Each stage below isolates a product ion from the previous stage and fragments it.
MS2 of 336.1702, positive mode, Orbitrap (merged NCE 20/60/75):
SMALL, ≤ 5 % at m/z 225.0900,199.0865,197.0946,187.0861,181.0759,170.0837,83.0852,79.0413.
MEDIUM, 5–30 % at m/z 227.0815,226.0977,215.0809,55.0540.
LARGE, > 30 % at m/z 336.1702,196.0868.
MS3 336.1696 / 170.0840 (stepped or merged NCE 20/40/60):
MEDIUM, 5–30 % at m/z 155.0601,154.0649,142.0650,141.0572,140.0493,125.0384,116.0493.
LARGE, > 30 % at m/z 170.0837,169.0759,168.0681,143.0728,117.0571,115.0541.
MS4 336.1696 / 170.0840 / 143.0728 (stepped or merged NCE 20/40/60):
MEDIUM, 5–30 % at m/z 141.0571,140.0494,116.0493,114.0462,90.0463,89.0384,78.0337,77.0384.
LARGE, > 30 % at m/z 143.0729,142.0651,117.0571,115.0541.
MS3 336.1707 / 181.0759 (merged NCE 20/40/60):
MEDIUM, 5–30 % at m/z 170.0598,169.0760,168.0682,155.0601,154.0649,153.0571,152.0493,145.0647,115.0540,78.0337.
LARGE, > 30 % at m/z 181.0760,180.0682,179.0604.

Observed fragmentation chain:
C20H22N3O2+, minus C8H13NO2 gives C12H9N2+
Question: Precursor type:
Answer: [M+H]+
Question: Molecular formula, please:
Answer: C20H21N3O2
Question: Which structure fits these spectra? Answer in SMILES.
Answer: Cc1c(NC(=O)C2CCCCC2)cccc1-c1nc2ncccc2o1
